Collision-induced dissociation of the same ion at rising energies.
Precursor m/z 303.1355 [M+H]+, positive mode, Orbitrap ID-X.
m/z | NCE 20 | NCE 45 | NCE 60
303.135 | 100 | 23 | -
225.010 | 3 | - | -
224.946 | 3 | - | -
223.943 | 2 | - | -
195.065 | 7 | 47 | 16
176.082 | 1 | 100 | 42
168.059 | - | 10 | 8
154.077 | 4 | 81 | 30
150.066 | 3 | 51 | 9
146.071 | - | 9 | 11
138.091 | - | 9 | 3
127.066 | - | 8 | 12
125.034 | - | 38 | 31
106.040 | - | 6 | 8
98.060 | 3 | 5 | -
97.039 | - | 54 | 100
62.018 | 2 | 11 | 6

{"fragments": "176.082 C9H10N3O+, 154.077 C7H9FN3+, 150.066 C7H8N3O+", "formula": "C14H15FN6O", "smiles": "c1(C(=O)N2CCN(c3ncnc(C)c3F)CC2)cnccn1"}
